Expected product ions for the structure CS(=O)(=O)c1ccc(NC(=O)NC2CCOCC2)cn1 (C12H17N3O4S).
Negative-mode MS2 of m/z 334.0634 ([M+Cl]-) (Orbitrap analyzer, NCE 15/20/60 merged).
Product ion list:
• 298.0862 → 100 "C12H16N3O4S-"
• 171.0227 → 61 "C6H7N2O2S-"
• 108.0324 → 32
• 155.9992 → 12
• 334.0631 → 10
• 92.0375 → 3 "C5H4N2-"
